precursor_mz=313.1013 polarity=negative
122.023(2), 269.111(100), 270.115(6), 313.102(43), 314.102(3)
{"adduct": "[M-H]-", "formula": "C14H16F2N2O4", "fragments": "269.111 C13H15F2N2O2-", "neutral_losses": "CO2 (carbon dioxide) to 269.111", "rdbe": "7", "smiles": "CC1CN(C(=O)c2ccc(C(=O)O)nc2)CC(C)(C(F)F)O1", "instrument": "Bruker timsTOF Pro 2", "collision_energy": "20/40/60 eV combined", "ccs": "181.1"}
